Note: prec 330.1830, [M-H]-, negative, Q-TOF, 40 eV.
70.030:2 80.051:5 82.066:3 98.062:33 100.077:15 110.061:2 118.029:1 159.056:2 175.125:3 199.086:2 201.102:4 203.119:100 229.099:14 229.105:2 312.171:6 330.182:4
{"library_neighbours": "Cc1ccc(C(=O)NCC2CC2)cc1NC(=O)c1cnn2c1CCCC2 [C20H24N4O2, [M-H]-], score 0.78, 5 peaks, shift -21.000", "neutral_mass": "331.1896", "formula": "C18H25N3O3", "precursor_ion": "C18H24N3O3-", "fragments": "312.171 C18H22N3O2-; 229.099 C13H13N2O2-; 203.119 C12H15N2O-; 201.102 C12H13N2O-; 100.077 C5H10NO-; 98.062 C5H8NO-; 80.051 C5H6N-", "neutral_losses": "H2O (water) to 312.171", "smiles": "O=C(Nc1cccc(C(=O)N2CCCCC2)c1)N1CCCC(O)C1", "name": "3-hydroxy-N-[3-(piperidine-1-carbonyl)phenyl]piperidine-1-carboxamide"}
